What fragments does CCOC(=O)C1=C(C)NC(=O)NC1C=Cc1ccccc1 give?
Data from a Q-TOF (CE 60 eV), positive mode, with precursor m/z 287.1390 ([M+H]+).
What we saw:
77.039 <11> C6H5+
91.055 <8> C7H7+
115.054 <36> C9H7+
127.055 <45>
128.062 <100>
151.054 <9> C12H7+
152.062 <41> C12H8+
154.068 <14>
